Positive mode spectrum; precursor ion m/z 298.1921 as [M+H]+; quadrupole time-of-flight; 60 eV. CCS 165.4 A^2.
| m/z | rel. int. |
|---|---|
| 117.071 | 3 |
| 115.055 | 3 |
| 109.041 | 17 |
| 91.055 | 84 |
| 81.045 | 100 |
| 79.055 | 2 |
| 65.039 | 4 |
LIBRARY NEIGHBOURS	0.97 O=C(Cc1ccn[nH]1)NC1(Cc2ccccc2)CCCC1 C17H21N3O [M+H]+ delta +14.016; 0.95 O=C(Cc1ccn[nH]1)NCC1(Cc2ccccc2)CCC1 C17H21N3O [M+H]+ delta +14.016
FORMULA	C18H23N3O
FRAGMENTS	109.041 C5H5N2O+; 91.055 C7H7+; 81.045 C4H5N2+
SMILES	CN(C(=O)Cc1ccn[nH]1)C1CCCC1Cc1ccccc1
